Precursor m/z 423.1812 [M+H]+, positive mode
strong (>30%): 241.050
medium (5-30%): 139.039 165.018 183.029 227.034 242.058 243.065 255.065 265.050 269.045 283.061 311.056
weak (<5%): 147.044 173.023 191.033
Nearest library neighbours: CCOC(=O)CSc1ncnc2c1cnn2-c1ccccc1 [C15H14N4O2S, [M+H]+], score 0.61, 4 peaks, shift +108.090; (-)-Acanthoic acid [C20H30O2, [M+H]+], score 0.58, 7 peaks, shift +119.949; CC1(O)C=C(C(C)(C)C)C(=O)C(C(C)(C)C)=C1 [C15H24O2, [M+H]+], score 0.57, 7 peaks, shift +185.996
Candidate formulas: C19H32Cl2N2O4 (0.0 ppm), C16H28FN4O6P (+2.1 ppm), C25H26O6 (+2.3 ppm), C19H22N10S (-2.5 ppm), C19H28F2O8 (-3.1 ppm); 82 CHNOPSFCl formulas within 5 ppm
Empirical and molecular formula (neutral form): C25H26O6
Substructures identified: phenol; benzene ring; prenyl
Molecular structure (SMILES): CC(C)=CCc1c(-c2ccc(O)cc2O)oc2c(CC=C(C)C)c(O)cc(O)c2c1=O
So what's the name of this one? Mulberrin
Which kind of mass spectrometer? Orbitrap ID-X
Collision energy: NCE 60%
